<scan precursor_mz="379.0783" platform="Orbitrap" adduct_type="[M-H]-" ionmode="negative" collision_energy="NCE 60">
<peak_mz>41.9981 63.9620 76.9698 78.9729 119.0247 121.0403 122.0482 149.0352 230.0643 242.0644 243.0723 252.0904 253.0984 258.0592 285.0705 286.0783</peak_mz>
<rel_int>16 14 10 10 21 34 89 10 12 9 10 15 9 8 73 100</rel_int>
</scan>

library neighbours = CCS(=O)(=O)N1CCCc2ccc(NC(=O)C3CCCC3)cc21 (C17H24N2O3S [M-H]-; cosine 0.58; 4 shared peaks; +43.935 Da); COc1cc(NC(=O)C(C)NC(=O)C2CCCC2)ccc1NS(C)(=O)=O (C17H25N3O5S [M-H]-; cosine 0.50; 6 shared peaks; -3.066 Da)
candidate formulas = C13H20ClF3O7 (+1.6 ppm), C17H20N2O4S2 (-2.3 ppm), C10H25N2O7PS2 (+3.9 ppm), C11H26Cl2N4O2S2 (-4.9 ppm); 87 CHNOPSFCl formulas within 5 ppm
formula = C17H20N2O4S2
groups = amide, methoxy, aniline nitrogen, sulfonamide, benzene ring, thiophene
smiles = COc1ccc(NC(=O)c2csc3c2CCCC3)cc1NS(C)(=O)=O
